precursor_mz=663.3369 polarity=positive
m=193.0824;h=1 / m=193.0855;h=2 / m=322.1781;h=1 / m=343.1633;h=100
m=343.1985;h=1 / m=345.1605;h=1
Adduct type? [2M+Na]+. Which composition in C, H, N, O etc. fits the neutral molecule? C17H24N2O4. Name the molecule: 3,4-diethoxy-N-(1-methyl-6-oxopiperidin-3-yl)benzamide. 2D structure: O(CC)c1cc(C(=O)NC2CCC(=O)N(C)C2)ccc1OCC. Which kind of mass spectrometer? Bruker timsTOF Pro 2. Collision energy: 40 eV. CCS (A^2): 253.0.
